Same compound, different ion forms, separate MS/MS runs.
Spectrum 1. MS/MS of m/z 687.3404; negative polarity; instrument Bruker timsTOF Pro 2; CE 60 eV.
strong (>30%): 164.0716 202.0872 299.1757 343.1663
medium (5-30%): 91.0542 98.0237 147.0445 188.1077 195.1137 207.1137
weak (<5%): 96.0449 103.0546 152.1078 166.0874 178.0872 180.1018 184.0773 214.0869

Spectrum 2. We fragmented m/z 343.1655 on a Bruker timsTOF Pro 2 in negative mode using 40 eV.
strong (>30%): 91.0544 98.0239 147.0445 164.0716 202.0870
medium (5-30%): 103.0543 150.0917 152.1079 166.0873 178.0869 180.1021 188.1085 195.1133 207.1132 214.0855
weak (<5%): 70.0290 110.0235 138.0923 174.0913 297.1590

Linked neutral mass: 344.1738 from 687.3404 as [2M-H]-, 344.1728 from 343.1655 as [M-H]-
Question: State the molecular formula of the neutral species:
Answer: C19H24N2O4
Question: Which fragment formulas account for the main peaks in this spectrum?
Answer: from the [2M-H]- precursor, 343.1663 C19H23N2O4-; 299.1757 C18H23N2O2-; 202.0872 C12H12NO2-; 195.1137 C10H15N2O2-; 164.0716 C9H10NO2-
Question: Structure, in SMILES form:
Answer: O=C(NC(Cc1ccccc1)C(=O)O)C1CC(=O)N(C2CCCC2)C1
Question: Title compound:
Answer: 2-[(1-cyclopentyl-5-oxopyrrolidin-3-yl)formamido]-3-phenylpropanoic acid
